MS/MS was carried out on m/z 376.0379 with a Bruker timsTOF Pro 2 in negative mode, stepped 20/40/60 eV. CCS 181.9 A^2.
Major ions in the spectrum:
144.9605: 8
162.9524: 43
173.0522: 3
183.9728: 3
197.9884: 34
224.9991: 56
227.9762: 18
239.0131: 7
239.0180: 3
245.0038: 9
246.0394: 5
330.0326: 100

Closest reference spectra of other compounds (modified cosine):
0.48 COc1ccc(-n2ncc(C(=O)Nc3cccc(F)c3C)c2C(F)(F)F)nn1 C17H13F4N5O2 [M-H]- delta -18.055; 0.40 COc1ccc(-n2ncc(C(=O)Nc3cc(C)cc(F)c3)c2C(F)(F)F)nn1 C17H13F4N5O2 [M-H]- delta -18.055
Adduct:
[M+HCOO]-
Anyone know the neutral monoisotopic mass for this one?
331.0403
Anyone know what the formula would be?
C12H12Cl2FN5O
MS2 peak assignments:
330.0326 C12H11Cl2FN5O-; 224.9991 C10H7Cl2N2-; 162.9524 C6H2Cl2F-
Report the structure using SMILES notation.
CNC(=O)NCc1cn(Cc2cc(Cl)cc(Cl)c2F)nn1
What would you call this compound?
1-({1-[(3,5-dichloro-2-fluorophenyl)methyl]-1H-1,2,3-triazol-4-yl}methyl)-3-methylurea
